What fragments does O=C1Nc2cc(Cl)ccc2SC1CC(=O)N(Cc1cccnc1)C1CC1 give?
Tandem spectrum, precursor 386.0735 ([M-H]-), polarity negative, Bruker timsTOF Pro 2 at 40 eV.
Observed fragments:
| m/z | rel. int. | ion |
|---|---|---|
| 156.9758 | 8 | C9HOS- |
| 157.9834 | 66 | C6H5ClNS- |
| 167.9679 | 100 | C7H3ClNS- |
| 183.9628 | 7 | C7H3ClNOS- |
| 193.9835 | 25 | C9H5ClNS- |
| 208.0003 | 4 |  |
| 285.0253 | 7 | C15H10ClN2S- |
| 386.0735 | 4 | C19H17ClN3O2S- |
CCS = 185.4
